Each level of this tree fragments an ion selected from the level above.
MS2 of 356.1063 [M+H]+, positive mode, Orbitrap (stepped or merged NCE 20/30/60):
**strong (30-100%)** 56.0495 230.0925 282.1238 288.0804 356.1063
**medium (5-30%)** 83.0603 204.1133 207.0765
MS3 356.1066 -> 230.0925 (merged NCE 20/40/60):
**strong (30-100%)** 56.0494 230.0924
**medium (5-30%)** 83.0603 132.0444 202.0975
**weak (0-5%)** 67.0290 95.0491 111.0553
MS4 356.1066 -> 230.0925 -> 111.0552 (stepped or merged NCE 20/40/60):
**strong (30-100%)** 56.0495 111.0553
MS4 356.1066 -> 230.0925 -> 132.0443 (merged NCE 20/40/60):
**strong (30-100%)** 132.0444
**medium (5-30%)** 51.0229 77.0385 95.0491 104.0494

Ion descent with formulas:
C18H18N3O3S+ -(C6H6OS)-> C12H12N3O2+ -(C7H5NO)-> C5H7N2O+
Formula: C18H17N3O3S
Smiles: Cc1c(N2C(=O)CSC2c2ccco2)c(=O)n(-c2ccccc2)n1C
Name: 3-(1,5-dimethyl-3-oxo-2-phenyl-2,3-dihydro-1H-pyrazol-4-yl)-2-(2-furyl)-1,3-thiazolidin-4-one
